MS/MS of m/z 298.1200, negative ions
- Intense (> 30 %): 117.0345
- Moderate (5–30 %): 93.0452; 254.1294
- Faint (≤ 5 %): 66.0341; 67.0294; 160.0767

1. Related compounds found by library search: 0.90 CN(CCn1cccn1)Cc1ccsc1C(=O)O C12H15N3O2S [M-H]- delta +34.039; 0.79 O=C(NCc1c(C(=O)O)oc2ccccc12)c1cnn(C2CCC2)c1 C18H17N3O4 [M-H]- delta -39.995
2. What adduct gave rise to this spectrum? [M-H]-
3. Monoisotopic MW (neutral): 299.1270
4. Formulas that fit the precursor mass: C16H17N3O3 (+1.0 ppm), C13H18FN3O4 (-2.9 ppm), C13H21ClF3NO (+3.0 ppm), C14H14FN7 (-7.3 ppm), C11H23F2N3S2 (-9.6 ppm); 32 CHNOPSFCl formulas within 10 ppm
5. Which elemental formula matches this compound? C16H17N3O3
6. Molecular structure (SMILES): c1(CN(C)CCn2cccn2)c(C(=O)O)oc2ccccc12
7. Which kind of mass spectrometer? Bruker timsTOF Pro 2
8. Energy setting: 20/40/60 eV combined
9. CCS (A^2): 180.7
